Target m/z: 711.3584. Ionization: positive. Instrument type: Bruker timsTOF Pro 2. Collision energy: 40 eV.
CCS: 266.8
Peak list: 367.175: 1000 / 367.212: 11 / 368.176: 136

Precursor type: [2M+Na]+. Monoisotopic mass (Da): 344.1848. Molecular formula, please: C18H24N4O3. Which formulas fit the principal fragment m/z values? 367.175 C18H24N4NaO3+.
